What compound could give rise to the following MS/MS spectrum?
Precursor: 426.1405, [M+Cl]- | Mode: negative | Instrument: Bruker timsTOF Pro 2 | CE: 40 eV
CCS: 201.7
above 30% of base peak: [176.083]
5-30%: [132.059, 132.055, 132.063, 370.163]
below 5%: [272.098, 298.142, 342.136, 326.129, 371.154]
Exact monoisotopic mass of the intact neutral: 391.1707. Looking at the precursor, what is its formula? C20H23ClF2N3O3-. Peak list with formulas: 176.083 C9H10N3O-; 132.055 C7H6N3-. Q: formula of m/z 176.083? C9H10N3O-. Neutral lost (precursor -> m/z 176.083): C11H13ClF2O2. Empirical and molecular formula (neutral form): C20H23F2N3O3. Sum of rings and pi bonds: 10. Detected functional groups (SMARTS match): amide, benzene ring, pyrazole, aryl fluoride. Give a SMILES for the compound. CC1Cc2c(C(=O)NC3(c4ccc(F)cc4F)CCOCC3)n[nH]c2C(C)O1.
